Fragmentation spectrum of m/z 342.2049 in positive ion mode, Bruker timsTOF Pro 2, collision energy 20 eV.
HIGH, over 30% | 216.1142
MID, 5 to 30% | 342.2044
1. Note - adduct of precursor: [M+H]+
2. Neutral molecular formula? C17H23N7O
3. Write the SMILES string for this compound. n1(C)nc(C(C)(C)C)c2cc(C(=O)N(C)Cc3nncn3C)cnc21
